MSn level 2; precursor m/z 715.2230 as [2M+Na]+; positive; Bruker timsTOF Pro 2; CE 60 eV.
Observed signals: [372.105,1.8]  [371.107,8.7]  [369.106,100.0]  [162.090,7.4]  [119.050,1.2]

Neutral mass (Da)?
346.1163
Candidate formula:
C15H20F2N2O3S
Fragment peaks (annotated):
162.090 C8H13NNaO+
Annotated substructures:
amide; sulfone; aniline nitrogen; benzene ring
Resolved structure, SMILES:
O=C(CCNc1ccccc1S(=O)(=O)C(F)F)NC1CCCC1
